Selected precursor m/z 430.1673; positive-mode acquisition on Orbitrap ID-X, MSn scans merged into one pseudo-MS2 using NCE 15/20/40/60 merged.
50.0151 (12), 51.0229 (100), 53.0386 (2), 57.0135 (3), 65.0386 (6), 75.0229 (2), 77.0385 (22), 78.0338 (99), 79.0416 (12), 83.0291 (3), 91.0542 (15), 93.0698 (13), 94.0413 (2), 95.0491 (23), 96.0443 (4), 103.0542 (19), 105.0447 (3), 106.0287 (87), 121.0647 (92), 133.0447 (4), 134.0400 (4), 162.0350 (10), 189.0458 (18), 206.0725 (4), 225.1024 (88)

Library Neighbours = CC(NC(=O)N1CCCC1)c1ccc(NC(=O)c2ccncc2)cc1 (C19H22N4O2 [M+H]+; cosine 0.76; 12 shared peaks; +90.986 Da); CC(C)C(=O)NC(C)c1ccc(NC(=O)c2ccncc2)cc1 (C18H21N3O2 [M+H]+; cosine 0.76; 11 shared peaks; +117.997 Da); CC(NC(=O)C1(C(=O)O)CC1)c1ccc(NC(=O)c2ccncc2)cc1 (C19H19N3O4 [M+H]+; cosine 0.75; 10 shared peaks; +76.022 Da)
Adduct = [M+H]+
Candidate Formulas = C24H20FN5O2 (-0.2 ppm), C13H23ClF3N9O2 (-3.5 ppm), C13H22F3N7O6 (+3.9 ppm); 80 CHNOPSFCl formulas within 5 ppm
Formula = C24H20FN5O2
Fragments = 225.1024 C14H13N2O+, 106.0287 C6H4NO+, 103.0542 C8H7+, 78.0338 C5H4N+, 77.0385 C6H5+
Smiles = CC(NC(=O)c1cn[nH]c1-c1ccccc1F)c1ccc(NC(=O)c2ccncc2)cc1
